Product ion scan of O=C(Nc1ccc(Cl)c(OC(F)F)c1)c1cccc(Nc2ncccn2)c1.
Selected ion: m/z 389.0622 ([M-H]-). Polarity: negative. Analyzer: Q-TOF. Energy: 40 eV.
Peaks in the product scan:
{"peak_list": {"149.9758": 19,"167.9862": 100,"177.9705": 15,"197.9769": 26,"303.0897": 28,"339.0671": 99,"369.0563": 17,"389.0632": 43}}
